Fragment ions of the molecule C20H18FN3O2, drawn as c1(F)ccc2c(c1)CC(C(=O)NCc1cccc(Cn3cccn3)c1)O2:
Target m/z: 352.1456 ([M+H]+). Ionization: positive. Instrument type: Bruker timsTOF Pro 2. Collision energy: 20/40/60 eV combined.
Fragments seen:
weak (0-5%): 219.0807 191.0857 106.0690 210.0838 | medium (5-30%): 105.0704 109.0453 284.1084 171.0921 120.0813 91.0547 137.0401 196.0686 211.0921 149.0399 77.0393 227.0871 103.0548 79.0550 | strong (30-100%): 239.0870 352.1459
Ion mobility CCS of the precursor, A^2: 180.3
